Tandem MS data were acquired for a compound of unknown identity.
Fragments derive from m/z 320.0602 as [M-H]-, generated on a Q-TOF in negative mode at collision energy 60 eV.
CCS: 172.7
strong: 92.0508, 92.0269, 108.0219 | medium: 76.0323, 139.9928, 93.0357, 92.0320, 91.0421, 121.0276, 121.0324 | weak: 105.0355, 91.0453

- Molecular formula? C15H15NO5S
- Give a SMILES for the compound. CCOc1ccc(S(=O)(=O)Nc2ccccc2)cc1C(=O)O
